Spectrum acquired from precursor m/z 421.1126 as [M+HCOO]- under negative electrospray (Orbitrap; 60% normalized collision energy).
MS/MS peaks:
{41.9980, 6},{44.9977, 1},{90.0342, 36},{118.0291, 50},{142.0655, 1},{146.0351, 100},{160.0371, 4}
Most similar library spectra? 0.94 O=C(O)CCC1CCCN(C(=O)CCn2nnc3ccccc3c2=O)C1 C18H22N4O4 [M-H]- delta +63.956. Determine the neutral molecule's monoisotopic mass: 376.1147. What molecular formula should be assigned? C18H15F3N4O2. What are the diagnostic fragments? 41.9980 = cyanate. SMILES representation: O=C(CCCn1nnc2ccccc2c1=O)Nc1ccc(C(F)(F)F)cc1.
